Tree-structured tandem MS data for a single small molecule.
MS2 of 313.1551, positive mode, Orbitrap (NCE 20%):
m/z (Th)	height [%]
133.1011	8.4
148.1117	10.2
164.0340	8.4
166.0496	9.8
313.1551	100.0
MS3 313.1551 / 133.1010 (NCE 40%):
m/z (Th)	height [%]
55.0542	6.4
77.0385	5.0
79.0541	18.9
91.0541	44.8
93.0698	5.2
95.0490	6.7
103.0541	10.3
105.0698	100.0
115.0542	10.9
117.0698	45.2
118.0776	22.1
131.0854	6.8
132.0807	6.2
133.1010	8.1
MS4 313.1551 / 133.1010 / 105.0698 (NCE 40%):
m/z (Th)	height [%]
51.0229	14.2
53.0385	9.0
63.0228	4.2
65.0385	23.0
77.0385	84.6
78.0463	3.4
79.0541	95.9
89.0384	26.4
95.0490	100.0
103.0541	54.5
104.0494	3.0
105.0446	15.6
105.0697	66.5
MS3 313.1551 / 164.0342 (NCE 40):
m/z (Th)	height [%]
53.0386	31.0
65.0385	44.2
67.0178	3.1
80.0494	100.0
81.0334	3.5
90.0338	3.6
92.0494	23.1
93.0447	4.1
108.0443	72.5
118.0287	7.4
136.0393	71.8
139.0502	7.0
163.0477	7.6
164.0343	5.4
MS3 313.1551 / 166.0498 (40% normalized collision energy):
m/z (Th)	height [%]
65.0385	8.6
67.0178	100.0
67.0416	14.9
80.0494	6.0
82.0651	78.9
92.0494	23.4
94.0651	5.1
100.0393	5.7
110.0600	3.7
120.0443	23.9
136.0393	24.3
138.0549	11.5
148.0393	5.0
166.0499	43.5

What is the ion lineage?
C18H21N2O3+, minus C8H8N2O3 gives C10H13+, minus C2H4 gives C8H9+
C18H21N2O3+, minus C10H15N gives C8H6NO3+
C18H21N2O3+, minus C10H13N gives C8H8NO3+
Q: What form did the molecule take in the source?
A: [M+H]+
Q: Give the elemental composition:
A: C18H20N2O3
Q: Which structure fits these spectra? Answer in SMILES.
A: Cc1ncc(C(=O)O)cc1C(=O)NCc1ccc(C(C)C)cc1
Q: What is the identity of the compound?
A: 6-methyl-5-({[4-(propan-2-yl)phenyl]methyl}carbamoyl)pyridine-3-carboxylic acid
